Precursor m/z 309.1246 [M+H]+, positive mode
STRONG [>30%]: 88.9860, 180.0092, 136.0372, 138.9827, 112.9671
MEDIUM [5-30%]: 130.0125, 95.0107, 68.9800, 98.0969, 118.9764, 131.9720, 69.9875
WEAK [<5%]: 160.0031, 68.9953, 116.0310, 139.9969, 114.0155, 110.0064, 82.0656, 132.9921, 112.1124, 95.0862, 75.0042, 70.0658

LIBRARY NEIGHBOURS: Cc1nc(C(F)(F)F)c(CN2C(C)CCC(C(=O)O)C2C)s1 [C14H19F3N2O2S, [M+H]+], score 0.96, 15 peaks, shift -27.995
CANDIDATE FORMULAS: C13H19F3N2OS (+1.0 ppm), C12H17N6O2P (+7.3 ppm), C8H20N8OS2 (-9.2 ppm); 44 CHNOPSFCl formulas within 10 ppm
FORMULA: C13H19F3N2OS
FRAGMENTS: 180.0092 C6H5F3NS+, 160.0031 C6H4F2NS+, 130.0125 C5H5FNS+, 98.0969 C6H12N+
GROUPS: alcohol; tertiary amine; piperidine; thiazole; trifluoromethyl
SMILES: Cc1nc(C(F)(F)F)c(CN2CCCC(C)C2CO)s1
NAME: rac-[(2R,3S)-3-methyl-1-{[2-methyl-4-(trifluoromethyl)-1,3-thiazol-5-yl]methyl}piperidin-2-yl]methanol
INSTRUMENT: Bruker timsTOF Pro 2
COLLISION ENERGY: 60 eV
CCS: 163.3
